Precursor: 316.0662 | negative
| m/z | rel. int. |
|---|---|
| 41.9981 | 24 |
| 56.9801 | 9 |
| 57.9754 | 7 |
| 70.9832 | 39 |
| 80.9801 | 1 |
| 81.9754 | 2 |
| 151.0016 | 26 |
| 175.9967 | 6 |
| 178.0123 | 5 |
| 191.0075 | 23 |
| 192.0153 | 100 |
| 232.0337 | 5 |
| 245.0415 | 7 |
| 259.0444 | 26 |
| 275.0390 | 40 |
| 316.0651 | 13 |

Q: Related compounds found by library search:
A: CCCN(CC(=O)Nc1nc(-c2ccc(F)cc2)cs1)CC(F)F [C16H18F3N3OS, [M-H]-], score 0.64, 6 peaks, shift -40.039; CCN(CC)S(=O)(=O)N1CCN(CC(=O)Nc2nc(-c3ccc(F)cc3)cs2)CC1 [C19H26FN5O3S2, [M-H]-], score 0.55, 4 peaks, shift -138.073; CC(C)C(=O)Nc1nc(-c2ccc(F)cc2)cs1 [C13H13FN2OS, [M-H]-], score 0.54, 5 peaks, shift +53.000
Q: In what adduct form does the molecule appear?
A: [M-H]-
Q: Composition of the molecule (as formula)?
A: C14H12FN5OS
Q: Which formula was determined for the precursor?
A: C14H11FN5OS-
Q: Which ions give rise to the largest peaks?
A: 232.0337 C11H7FN3S-, 192.0153 C9H5FN2S-, 191.0075 C9H4FN2S-, 178.0123 C9H5FNS-, 175.9967 C9H3FNS-
Q: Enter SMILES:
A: CC(=NNc1nc(-c2ccc(F)cc2)cs1)c1nonc1C
Q: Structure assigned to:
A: N-[4-(4-Fluoro-phenyl)-3H-thiazol-2-ylidene]-N'-[1-(4-methyl-furazan-3-yl)-ethylidene]-hydrazine
Q: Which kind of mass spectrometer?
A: Orbitrap ID-X, MSn scans merged into one pseudo-MS2
Q: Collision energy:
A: stepped or merged NCE 20/30/40/60
